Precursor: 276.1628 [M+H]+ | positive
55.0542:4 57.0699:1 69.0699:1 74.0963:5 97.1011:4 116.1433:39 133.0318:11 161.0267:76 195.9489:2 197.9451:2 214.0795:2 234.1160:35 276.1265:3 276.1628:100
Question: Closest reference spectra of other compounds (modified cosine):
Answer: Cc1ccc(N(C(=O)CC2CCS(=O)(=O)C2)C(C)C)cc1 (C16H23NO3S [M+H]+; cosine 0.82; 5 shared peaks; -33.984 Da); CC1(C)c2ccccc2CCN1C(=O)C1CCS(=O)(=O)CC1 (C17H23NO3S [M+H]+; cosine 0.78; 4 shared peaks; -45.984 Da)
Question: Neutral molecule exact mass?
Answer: 275.1555
Question: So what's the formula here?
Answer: C13H25NO3S
Question: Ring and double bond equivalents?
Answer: 2
Question: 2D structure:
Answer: CC(C)CN(C(=O)C1CCS(=O)(=O)CC1)C(C)C
Question: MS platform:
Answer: Orbitrap ID-X
Question: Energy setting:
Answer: NCE 20%
